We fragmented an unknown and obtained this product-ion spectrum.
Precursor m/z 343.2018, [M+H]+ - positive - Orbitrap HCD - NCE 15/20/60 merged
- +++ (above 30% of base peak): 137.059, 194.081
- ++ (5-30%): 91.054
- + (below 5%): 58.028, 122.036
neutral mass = 342.1943
diagnostic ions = 91.054 = benzyl/tropylium
formula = C20H26N2O3
groups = amide; methoxy; secondary amine; benzene ring
smiles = CCCC(NCc1ccc(OCC(N)=O)c(OC)c1)c1ccccc1
